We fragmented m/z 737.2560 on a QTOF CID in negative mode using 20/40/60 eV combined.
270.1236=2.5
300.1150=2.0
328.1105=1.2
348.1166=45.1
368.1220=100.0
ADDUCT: [2M-H]-
NEUTRAL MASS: 369.1300
FORMULA: C17H18F3N3O3
FRAGMENTS: 348.1166 C17H16F2N3O3-
SMILES: O=C(c1ccc2c(c1)[nH]c(=O)n2CC(F)(F)F)N1C2CCC1CC(O)C2
